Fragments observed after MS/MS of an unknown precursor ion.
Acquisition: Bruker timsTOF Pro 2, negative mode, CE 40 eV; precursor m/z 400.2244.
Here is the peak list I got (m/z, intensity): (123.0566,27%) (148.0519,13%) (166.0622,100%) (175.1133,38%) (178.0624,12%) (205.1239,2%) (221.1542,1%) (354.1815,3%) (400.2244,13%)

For [M-H]- the neutral molecule weighs 400.2244 + 1.0073 = 401.2317.
Of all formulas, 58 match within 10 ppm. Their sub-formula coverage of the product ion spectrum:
C22H31N3O4 +0.5 ppm, 100%
C15H31N9O2S -1.2 ppm, 100%
C19H32FN3O5 -2.3 ppm, 100%
Tie-break: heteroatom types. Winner C22H31N3O4 (+0.5 ppm, RDBE 9); runner-up C15H31N9O2S needs more element kinds.
Fragment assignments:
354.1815 C20H24N3O3-, loss of ethanol (C2H6O)
178.0624 C8H8N3O2-, loss of C14H22O2
175.1133 C12H15O-, loss of C10H15N3O3
166.0622 C7H8N3O2-, loss of C15H22O2
148.0519 C7H6N3O-, loss of C15H24O3
123.0566 C6H7N2O-, loss of C16H23NO3
Assigned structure CCOC(=O)C(CNC(=O)c1c(C)c(C)n[nH]c1=O)C1C2CC3CC(C2)CC1C3; molecular formula C22H31N3O4.
